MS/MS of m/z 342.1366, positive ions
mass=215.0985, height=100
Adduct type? [M+H]+
Q: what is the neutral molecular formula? C17H16FN5O2
Canonical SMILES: COC(=O)c1ncn(Cc2nn(-c3ccc(F)cc3)c3c2CCC3)n1
Instrument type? Bruker timsTOF Pro 2
Collision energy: 20 eV
CCS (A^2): 187.7
